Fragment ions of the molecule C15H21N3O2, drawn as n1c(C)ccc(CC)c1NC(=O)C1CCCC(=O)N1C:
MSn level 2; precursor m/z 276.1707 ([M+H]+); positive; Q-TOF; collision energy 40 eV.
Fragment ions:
(84.0818,29) = C5H10N+|(112.0763,100) = C6H10NO+|(120.0815,14) = C8H10N+|(137.1080,35) = C8H13N2+|(163.0874,2) = C9H11N2O+|(163.1240,2) = C10H15N2+|(175.1238,5) = C11H15N2+|(201.1394,2) = C13H17N2+|(217.1342,2) = C13H17N2O+
Ion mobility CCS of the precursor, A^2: 163.9
